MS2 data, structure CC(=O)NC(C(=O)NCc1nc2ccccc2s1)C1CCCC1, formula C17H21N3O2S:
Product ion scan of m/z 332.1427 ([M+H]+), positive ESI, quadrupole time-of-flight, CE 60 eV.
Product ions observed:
big peaks: 81.0704 [C6H9+] / 98.0968 [C6H12N+] / 148.0221 [C8H6NS+] | mid-size peaks: 79.0549 [C6H7+] / 104.0508 [C7H6N+] / 136.0222 [C7H6NS+] | small peaks: 77.0392 [C6H5+] / 121.0105
CCS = 176.4
